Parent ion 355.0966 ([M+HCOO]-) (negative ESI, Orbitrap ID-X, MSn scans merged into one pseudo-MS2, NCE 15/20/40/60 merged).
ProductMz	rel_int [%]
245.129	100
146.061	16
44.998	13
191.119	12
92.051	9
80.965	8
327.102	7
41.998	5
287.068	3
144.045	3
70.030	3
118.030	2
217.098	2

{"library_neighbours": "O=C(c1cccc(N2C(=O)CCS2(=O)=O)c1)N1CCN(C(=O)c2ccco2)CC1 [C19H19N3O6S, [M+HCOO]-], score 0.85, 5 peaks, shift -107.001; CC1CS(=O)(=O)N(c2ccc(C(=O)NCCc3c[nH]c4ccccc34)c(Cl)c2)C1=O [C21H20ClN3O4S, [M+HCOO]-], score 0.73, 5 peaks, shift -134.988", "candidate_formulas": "C14H18N2O4S (-1.1 ppm), C8H19N6O3PS (+2.3 ppm), C15H19FN2S2 (+3.3 ppm); 27 CHNOPSFCl formulas within 5 ppm", "formula": "C14H18N2O4S", "smiles": "CC(C)CNC(=O)c1cccc(N2C(=O)CCS2(=O)=O)c1"}
